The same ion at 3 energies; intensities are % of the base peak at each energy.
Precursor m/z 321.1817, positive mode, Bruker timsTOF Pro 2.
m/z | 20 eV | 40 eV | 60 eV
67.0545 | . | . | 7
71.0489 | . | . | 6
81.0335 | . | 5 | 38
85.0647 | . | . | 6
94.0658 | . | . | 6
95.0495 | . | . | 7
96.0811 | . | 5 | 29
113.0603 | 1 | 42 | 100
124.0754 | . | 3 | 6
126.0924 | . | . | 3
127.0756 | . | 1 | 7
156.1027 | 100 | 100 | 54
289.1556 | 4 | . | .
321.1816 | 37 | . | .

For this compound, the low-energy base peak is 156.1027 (C8H14NO2+) and the high-energy base peak is 113.0603 (C6H9O2+).
What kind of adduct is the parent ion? [M+H]+. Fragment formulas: 156.1027 C8H14NO2+, 113.0603 C6H9O2+, 96.0811 C6H10N+, 81.0335 C5H5O+. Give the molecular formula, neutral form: C17H24N2O4. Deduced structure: O=C(OC)C1CCN(CC(=O)Nc2cc(C)ccc2OC)CC1.
